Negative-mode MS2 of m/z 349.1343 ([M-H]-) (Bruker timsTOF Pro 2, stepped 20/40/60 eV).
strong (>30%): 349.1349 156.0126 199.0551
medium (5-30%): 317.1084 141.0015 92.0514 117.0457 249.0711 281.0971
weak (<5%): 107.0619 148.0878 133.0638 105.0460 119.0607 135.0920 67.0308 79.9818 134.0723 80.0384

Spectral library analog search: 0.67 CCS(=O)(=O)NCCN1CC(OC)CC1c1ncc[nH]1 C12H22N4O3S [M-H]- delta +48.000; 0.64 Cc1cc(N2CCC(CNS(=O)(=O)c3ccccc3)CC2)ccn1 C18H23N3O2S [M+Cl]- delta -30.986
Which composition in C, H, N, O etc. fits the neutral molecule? C16H22N4O3S
Label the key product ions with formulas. 317.1084 C15H17N4O2S-, 156.0126 C6H6NO2S-, 141.0015 C6H5O2S-
Any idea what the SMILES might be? COC1CC(c2ncc[nH]2)N(CCNS(=O)(=O)c2ccccc2)C1
